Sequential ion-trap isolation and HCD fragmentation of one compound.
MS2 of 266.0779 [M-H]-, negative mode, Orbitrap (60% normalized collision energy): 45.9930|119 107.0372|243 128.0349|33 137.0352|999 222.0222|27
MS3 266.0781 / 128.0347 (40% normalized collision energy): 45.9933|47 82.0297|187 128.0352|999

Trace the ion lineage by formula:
C11H12N3O5-, minus C6H6N2O2 gives C5H6NO3-
Formula: C11H13N3O5. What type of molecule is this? Carboxylic acids and derivatives / Amino acids, peptides, and analogues. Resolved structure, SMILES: NC(CCC(=O)Nc1ccc([N+](=O)[O-])cc1)C(=O)O.
